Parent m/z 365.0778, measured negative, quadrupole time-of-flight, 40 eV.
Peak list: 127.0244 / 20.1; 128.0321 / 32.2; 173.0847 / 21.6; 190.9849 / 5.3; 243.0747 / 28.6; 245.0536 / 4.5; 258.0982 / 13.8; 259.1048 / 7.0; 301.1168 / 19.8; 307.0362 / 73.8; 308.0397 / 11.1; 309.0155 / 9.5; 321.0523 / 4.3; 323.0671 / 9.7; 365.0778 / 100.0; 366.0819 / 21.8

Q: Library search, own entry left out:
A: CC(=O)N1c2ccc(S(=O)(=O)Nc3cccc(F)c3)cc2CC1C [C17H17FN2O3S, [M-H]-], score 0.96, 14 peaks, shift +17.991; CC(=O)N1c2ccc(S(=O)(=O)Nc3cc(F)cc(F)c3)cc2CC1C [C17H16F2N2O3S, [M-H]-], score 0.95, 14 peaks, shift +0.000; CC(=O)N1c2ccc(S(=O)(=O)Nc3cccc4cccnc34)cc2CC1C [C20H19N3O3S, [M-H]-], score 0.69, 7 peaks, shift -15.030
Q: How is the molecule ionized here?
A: [M-H]-
Q: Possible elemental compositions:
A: C17H16F2N2O3S (+0.3 ppm), C22H19ClOS (+1.5 ppm), C15H13F3N6S (-6.5 ppm); 151 CHNOPSFCl formulas within 10 ppm
Q: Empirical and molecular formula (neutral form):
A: C17H16F2N2O3S
Q: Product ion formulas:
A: 323.0671 C15H13F2N2O2S-, 309.0155 C13H7F2N2O3S-, 307.0362 C14H9F2N2O2S-, 173.0847 C11H11NO-, 128.0321 C6H4F2N-
Q: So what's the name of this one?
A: 1-acetyl-N-(3,4-difluorophenyl)-2-methyl-2,3-dihydro-1H-indole-5-sulfonamide
Q: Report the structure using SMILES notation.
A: CC(=O)N1c2ccc(S(=O)(=O)Nc3ccc(F)c(F)c3)cc2CC1C
